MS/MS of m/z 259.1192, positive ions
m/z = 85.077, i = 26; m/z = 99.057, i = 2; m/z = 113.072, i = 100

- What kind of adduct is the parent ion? [M+H]+
- Possible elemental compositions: C13H14N4O2 (+1.0 ppm), C7H20Cl2N6 (-2.8 ppm), C10H18ClF3N2 (+3.3 ppm), C12H19ClN2O2 (-6.1 ppm), C10H20F2O3S (+7.0 ppm); 17 CHNOPSFCl formulas within 10 ppm
- Determine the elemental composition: C13H14N4O2
- Elemental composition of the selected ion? C13H15N4O2+
- Putative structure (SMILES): CN1CCN(c2nc(-c3ccccc3)no2)CC1=O
- Instrument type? Bruker timsTOF Pro 2
- Which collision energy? 40 eV
- Collision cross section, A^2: 162.1
